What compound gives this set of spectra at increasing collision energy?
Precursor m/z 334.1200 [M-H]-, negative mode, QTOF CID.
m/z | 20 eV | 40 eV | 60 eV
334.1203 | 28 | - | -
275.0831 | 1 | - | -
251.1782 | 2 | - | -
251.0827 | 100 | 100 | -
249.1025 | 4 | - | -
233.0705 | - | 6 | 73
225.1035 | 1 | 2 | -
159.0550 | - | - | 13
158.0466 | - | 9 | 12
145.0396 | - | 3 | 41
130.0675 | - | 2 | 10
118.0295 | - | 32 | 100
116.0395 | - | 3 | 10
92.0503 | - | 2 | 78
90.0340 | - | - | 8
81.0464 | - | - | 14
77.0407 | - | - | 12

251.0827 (C15H11N2O2-) rules the low-energy spectrum, and 118.0295 (C7H4NO-) rules the high-energy one.
1. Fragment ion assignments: 251.0827 C15H11N2O2-; 233.0705 C15H9N2O-; 159.0550 C9H7N2O-; 158.0466 C9H6N2O-; 145.0396 C8H5N2O-; 118.0295 C7H4NO-; 92.0503 C6H6N-; 81.0464 C4H5N2-
2. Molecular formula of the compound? C19H17N3O3
3. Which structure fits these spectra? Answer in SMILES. N(C(=O)c1cc(C)no1)c1ccccc1C(=O)NCc1ccccc1
